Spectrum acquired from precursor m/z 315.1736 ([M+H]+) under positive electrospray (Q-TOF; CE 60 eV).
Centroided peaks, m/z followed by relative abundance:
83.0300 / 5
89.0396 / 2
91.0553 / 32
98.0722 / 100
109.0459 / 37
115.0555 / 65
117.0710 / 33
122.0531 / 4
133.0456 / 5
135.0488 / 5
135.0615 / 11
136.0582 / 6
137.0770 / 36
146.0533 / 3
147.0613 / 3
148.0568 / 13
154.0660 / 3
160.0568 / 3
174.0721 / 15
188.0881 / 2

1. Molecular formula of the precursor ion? C16H20FN6+
2. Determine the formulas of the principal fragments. 137.0770 C9H10F+, 135.0615 C9H8F+, 122.0531 C8H7F+, 117.0710 C9H9+, 115.0555 C9H7+, 109.0459 C7H6F+, 98.0722 C4H8N3+, 91.0553 C7H7+
3. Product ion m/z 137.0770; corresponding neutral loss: C7H10N6
4. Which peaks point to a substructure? 109.0459 = fluorobenzyl; 91.0553 = benzyl/tropylium
5. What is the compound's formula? C16H19FN6
6. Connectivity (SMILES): Cc1nc(C)n(Cc2cn(C(C)c3ccc(F)cc3C)nn2)n1
